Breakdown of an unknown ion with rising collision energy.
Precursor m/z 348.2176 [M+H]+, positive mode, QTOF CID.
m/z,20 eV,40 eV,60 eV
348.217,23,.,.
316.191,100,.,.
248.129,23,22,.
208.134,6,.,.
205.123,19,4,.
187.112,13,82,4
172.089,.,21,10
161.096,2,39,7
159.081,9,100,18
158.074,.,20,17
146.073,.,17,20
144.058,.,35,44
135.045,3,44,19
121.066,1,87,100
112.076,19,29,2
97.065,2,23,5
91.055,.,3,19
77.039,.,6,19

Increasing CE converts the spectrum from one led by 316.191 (C19H26NO3+) to one led by 121.066 (C8H9O+).
{"fragments": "316.191 C19H26NO3+; 248.129 C14H18NO3+; 205.123 C13H17O2+; 187.112 C13H15O+; 172.089 C12H12O+; 161.096 C11H13O+; 159.081 C11H11O+; 158.074 C11H10O+", "formula": "C20H29NO4", "smiles": "C1COCCC1(CNC(=O)CC1(OC)CCC1)c1ccc(OC)cc1", "name": "2-(1-methoxycyclobutyl)-N-{[4-(4-methoxyphenyl)oxan-4-yl]methyl}acetamide"}
